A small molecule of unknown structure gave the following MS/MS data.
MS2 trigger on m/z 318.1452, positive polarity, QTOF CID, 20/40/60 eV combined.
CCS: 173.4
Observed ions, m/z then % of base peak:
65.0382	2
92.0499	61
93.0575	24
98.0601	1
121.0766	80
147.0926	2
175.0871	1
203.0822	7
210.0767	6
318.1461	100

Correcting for [M+H]+, the parent compound comes out at 318.1452 - 1.0073 = 317.1379 Da.
Exam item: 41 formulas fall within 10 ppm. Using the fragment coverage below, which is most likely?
C9H19N9O2S -1.0 ppm, 100%
C16H19N3O4 +1.2 ppm, 100%
C14H24NO5P -4.1 ppm, 100%
C10H20N7O3P +4.4 ppm, 100%
Equal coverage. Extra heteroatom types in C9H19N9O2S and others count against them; C16H19N3O4 stands (+1.2 ppm, RDBE 9).
Formulas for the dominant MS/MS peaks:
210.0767 C10H12NO4+, loss of C6H8N2
203.0822 C11H11N2O2+, loss of C5H9NO2
121.0766 C7H9N2+, loss of C9H11NO4
93.0575 C6H7N+, loss of C10H13N2O4
92.0499 C6H6N+, loss of C10H14N2O4
Structural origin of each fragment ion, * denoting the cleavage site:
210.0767 *CC(CC(*)=O)C(=O)N1CCC(C(=O)O)C1
203.0822 *C(=O)C1CC(=O)N(Cc2ccccn2)C1
121.0766 *CN(*)Cc1ccccn1
93.0575 *Cc1ccccn1
These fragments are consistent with 1-{5-oxo-1-[(pyridin-2-yl)methyl]pyrrolidine-3-carbonyl}pyrrolidine-3-carboxylic acid, C16H19N3O4 (O=C(O)C1CCN(C(=O)C2CC(=O)N(Cc3ccccn3)C2)C1).
